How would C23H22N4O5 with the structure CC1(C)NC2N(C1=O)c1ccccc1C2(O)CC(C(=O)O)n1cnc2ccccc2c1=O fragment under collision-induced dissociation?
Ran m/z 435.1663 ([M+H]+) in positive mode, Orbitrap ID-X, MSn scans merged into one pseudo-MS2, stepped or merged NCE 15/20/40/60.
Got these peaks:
       m/e    Abund % assignment
  140.0496          6    C10H6N+
  147.0553         10   C8H7N2O+
  167.0606          6   C11H7N2+
  167.0732          7    C12H9N+
  168.0684         22   C11H8N2+
  181.0762          4   C12H9N2+
  182.0842          6  C12H10N2+
  182.0968         10   C13H12N+
  183.0919         70  C12H11N2+
  185.0713         13  C11H9N2O+
  185.1077          5  C12H13N2+
  197.1076         12  C13H13N2+
  199.1232          7  C13H15N2+
  213.1025          3 C13H13N2O+
  225.1027         12 C14H13N2O+
  243.1130         52 C14H15N2O2+
  271.1079        100 C15H15N2O3+
  286.0978          5 C18H12N3O+
  332.1034          4 C19H14N3O3+
  417.1565         19 C23H21N4O4+
